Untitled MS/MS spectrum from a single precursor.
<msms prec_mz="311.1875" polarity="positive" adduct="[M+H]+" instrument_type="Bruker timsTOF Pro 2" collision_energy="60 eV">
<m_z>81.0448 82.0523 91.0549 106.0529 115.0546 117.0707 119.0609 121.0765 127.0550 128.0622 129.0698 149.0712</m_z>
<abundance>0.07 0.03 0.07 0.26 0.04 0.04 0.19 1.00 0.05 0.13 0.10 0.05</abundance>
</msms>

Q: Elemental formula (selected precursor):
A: C18H23N4O+
Q: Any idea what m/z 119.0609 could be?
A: C7H7N2+
Q: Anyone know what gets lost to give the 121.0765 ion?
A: C11H14N2O
Q: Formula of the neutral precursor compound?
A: C18H22N4O
Q: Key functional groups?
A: amide, secondary amine, benzene ring, pyrrolidine, imidazole
Q: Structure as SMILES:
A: O=C(NC1CNCC1c1ccccc1)C1CCn2ccnc2C1
